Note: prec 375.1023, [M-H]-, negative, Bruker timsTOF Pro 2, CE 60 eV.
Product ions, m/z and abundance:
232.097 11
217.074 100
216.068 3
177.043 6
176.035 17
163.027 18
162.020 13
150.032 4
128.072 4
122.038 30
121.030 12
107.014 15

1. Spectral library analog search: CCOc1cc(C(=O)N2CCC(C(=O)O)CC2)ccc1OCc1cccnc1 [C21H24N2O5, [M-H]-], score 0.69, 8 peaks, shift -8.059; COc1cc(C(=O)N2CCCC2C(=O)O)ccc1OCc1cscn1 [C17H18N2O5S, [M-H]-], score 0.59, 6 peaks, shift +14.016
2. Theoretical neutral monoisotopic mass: 376.1093
3. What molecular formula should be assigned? C18H20N2O5S
4. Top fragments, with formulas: 217.074 C12H11NO3-, 176.035 C9H6NO3-, 163.027 C8H5NO3-, 162.020 C8H4NO3-, 122.038 C7H6O2-
5. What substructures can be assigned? carboxylic acid, amide, methoxy, benzene ring, piperidine, thiazole
6. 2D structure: C1CC(C(=O)O)CCN1C(=O)c1ccc(OCc2cscn2)c(OC)c1
